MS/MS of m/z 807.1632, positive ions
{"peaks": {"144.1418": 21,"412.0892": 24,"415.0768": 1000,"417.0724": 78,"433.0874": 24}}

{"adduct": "[2M+Na]+", "formula": "C18H18ClFN4OS", "instrument": "Bruker timsTOF Pro 2", "collision_energy": "40 eV", "ccs": "267.1"}
